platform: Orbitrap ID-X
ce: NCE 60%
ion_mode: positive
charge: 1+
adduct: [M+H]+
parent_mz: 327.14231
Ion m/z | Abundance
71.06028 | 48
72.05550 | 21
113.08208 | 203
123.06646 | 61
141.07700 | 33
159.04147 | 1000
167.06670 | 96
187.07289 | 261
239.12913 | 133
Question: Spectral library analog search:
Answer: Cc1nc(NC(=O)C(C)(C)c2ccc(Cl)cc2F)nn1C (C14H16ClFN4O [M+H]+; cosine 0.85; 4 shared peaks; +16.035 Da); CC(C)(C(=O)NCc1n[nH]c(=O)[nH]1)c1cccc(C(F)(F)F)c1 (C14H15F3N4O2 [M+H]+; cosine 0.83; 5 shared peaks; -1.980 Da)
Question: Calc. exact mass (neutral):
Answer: 326.1354
Question: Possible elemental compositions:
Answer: C15H17F3N4O (-1.3 ppm), C20H22O2S (+3.0 ppm), C17H21ClF2N2 (-3.4 ppm); 25 CHNOPSFCl formulas within 5 ppm
Question: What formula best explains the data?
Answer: C15H17F3N4O
Question: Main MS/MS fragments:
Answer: 239.12913 C14H15N4+; 187.07289 C10H10F3+; 113.08208 C4H9N4+
Question: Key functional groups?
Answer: amide, benzene ring, trifluoromethyl
Question: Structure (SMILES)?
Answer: Cc1nc(NC(=O)C(C)(C)c2cccc(C(F)(F)F)c2)nn1C
